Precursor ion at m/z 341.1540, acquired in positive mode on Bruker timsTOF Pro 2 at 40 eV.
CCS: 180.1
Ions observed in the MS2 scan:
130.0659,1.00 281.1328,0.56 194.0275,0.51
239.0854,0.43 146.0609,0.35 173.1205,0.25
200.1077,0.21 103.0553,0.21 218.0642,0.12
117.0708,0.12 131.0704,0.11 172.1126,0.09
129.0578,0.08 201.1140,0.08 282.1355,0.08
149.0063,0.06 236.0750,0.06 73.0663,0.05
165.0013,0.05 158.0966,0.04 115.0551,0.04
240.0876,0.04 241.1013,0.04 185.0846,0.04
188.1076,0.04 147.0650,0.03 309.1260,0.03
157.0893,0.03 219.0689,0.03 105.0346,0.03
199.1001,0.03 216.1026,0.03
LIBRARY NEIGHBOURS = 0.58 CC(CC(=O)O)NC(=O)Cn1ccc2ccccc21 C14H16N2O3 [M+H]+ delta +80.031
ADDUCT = [M+H]+
FORMULA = C16H24N2O4S
PRECURSOR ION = C16H25N2O4S+
FRAGMENTS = 281.1328 C14H21N2O2S+, 194.0275 C9H8NO2S+, 130.0659 C9H8N+
SMILES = c1ccc(S(=O)(=O)N(C)C)c2c1CN(C(=O)C(C)(C)OC)CC2
NAME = 2-(2-methoxy-2-methylpropanoyl)-N,N-dimethyl-1,2,3,4-tetrahydroisoquinoline-5-sulfonamide
